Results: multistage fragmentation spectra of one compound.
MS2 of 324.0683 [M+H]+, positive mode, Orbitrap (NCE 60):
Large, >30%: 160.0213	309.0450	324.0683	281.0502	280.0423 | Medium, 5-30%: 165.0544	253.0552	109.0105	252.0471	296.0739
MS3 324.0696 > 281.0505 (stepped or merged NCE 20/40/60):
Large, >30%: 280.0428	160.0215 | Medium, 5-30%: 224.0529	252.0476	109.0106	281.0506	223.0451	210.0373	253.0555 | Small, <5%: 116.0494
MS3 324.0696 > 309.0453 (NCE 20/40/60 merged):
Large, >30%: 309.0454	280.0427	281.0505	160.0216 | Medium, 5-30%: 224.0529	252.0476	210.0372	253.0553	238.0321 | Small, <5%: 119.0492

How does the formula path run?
C18H14NO3S+ -(C2H3O)-> C16H11NO2S+
C18H14NO3S+ -(CH3)-> C17H11NO3S+
Formula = C18H13NO3S
Class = Benzopyrans / 1-benzopyrans
Smiles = CCc1cc2c(=O)c(-c3nc4ccccc4s3)coc2cc1O
